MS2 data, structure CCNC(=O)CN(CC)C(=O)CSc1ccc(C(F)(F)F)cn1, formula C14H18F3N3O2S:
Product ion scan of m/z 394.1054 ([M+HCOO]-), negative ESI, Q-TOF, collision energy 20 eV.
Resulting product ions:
strong (>30%): 192.009 217.989
medium (5-30%): 151.998 155.082 177.994 348.101
weak (<5%): 185.075
CCS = 186.5
